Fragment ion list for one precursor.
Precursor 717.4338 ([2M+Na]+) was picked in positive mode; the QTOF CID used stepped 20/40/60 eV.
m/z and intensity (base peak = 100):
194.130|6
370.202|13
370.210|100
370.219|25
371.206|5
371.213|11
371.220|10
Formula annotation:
C19H29N3O3
Can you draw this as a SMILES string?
C(=O)(NCCN1CCN(C(C)=O)CC1)C(C)(C)Cc1ccc(O)cc1
